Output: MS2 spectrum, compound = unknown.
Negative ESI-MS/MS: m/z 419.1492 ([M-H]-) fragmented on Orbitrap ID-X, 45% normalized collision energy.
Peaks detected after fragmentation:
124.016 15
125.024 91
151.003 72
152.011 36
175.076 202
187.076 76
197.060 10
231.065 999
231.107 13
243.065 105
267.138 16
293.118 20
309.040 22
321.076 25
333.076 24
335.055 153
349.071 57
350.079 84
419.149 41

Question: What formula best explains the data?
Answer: C25H24O6
Question: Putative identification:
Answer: Kuwanon A
Question: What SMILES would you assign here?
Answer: CC(C)=CCc1c(-c2ccc(O)c3c2OC(C)(C)C=C3)oc2cc(O)cc(O)c2c1=O
